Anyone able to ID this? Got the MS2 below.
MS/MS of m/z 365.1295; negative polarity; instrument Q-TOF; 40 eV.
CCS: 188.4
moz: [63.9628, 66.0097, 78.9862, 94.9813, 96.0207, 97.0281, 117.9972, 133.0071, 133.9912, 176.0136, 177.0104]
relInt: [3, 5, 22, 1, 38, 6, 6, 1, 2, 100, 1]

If [M-H]- is correct, the neutral compound is 365.1295 + 1.0073 = 366.1368 Da.
Considering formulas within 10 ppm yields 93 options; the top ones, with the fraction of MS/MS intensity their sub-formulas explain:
C11H25F2N2O7P +0.1 ppm, 94%
C15H20FN6O2P -0.4 ppm, 98%
C13H23FN4O5S -1.5 ppm, 99%
C16H22N4O4S +1.6 ppm, 100%
C11H23ClN8O2S +4.0 ppm, 99%
The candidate C16H22N4O4S wins on explained fragment intensity; error +1.6 ppm, RDBE 8.
Main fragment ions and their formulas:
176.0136 C4H6N3O3S-, loss of C12H15NO
96.0207 C3H2N3O-, loss of C13H19NO3S
78.9862 CH3O2S-, loss of C15H18N4O2
66.0097 C2N3-, loss of C14H21NO4S
63.9628 O2S-, loss of C16H21N4O2
So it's Cc1cc(C)c(CCNC(=O)Nc2nc(CS(C)(=O)=O)no2)c(C)c1, which fits C16H22N4O4S.
